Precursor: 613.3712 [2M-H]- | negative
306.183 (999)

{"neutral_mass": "307.1896", "formula": "C16H25N3O3", "fragments": "306.183 C16H24N3O3-", "instrument": "Bruker timsTOF Pro 2", "collision_energy": "20 eV", "ccs": "243.7"}
